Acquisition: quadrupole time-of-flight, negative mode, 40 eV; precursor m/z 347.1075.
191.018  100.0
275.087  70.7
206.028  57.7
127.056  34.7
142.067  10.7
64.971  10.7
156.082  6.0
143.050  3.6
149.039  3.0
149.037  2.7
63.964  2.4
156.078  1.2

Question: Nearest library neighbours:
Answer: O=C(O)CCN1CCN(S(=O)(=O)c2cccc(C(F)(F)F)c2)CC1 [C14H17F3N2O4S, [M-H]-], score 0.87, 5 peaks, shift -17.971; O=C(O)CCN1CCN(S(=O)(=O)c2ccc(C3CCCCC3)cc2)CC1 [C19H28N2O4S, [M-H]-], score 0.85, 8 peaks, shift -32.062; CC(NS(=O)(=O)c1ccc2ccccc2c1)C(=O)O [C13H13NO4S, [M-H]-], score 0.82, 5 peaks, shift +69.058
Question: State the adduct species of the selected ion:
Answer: [M-H]-
Question: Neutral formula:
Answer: C17H20N2O4S
Question: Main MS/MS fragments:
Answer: 275.087 C14H15N2O2S-, 206.028 C10H8NO2S-, 191.018 C10H7O2S-, 127.056 C10H7-, 64.971 HO2S-
Question: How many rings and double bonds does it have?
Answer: 9
Question: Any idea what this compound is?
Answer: 3-[4-(naphthalene-2-sulfonyl)piperazin-1-yl]propanoic acid
Question: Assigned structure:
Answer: O=C(O)CCN1CCN(S(=O)(=O)c2ccc3ccccc3c2)CC1
